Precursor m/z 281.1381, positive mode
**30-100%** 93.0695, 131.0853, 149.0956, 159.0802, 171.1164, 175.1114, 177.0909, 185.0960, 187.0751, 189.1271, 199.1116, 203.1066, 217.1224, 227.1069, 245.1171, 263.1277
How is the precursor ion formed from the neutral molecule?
[M+H]+
Possible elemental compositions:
C13H22F2O2S (-0.1 ppm), C15H20O5 (-0.9 ppm), C11H16F4N4 (-1.0 ppm), C16H24S2 (-4.0 ppm); 11 CHNOPSFCl formulas within 5 ppm
Anyone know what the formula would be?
C15H20O5
Peak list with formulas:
245.1171 C15H17O3+, 217.1224 C14H17O2+, 199.1116 C14H15O+, 159.0802 C11H11O+, 131.0853 C10H11+
Degrees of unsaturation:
6
Natural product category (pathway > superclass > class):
Terpenoids; Sesquiterpenoids; Arteminisin
Structural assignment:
C=C1C(=O)OC2OC3(C)CCC4C(C)CCC1C24OO3
Name:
Artemisitene
Genus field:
Artemisia
Instrument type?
Orbitrap ID-X
Collision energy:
NCE 20
